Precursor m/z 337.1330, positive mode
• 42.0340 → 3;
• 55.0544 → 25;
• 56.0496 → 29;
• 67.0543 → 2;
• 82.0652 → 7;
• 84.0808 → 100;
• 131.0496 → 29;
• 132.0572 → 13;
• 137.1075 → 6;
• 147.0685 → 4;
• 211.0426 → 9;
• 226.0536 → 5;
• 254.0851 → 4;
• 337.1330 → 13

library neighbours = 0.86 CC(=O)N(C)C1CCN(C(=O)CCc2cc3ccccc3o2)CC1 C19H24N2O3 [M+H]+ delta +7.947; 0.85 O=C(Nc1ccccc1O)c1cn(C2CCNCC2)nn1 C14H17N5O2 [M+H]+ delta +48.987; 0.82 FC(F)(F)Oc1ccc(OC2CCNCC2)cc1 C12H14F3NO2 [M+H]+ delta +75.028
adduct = [M+H]+
neutral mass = 336.1256
formula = C15H20N4O3S
precursor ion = C15H21N4O3S+
groups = sulfone, secondary amine, benzene ring, piperidine
smiles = C(Oc1cccc(S(C)(=O)=O)c1)c1cn(C2CCNCC2)nn1
instrument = Orbitrap ID-X
collision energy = stepped or merged NCE 20/30/60
